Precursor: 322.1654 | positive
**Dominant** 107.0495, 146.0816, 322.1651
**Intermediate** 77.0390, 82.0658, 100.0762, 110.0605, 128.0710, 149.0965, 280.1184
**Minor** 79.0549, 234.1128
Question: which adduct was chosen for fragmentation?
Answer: [M+H]+
Question: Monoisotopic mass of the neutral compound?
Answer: 321.1576
Question: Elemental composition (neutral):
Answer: C17H23NO5
Question: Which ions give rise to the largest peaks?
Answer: 146.0816 C6H12NO3+, 107.0495 C7H7O+, 100.0762 C5H10NO+
Question: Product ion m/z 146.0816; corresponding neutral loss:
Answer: C11H12O2
Question: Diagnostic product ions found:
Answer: 77.0390 = phenyl
Question: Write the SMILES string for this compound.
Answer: CC(C)Oc1cccc(CC(=O)N2CCCC(O)(C(=O)O)C2)c1
Question: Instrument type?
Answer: Bruker timsTOF Pro 2
Question: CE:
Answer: stepped 20/40/60 eV
Question: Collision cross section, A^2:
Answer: 181.5
